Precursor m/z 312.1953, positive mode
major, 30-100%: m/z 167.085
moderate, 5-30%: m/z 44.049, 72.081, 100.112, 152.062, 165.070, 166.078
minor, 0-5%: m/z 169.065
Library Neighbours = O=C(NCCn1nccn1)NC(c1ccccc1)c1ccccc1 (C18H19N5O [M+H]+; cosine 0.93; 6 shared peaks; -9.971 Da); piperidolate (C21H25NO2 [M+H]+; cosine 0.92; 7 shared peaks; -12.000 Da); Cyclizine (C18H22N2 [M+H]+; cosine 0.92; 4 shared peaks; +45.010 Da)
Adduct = [M+H]+
Candidate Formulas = C15H26ClN5 (+1.1 ppm), C20H25NO2 (-1.6 ppm), C11H27FN5O2P (-2.0 ppm), C13H22FN7O (+3.3 ppm), C15H28F3NS (-4.6 ppm); 12 CHNOPSFCl formulas within 5 ppm
Formula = C20H25NO2
Fragments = 167.085 C13H11+, 166.078 C13H10+, 165.070 C13H9+, 100.112 C6H14N+, 72.081 C4H10N+, 44.049 C2H6N+
Groups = ester; tertiary amine; benzene ring
Smiles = CCN(CC)CCOC(=O)C(c1ccccc1)c1ccccc1
Name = adiphenine
Instrument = Orbitrap ID-X
Collision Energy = 60% (normalized)
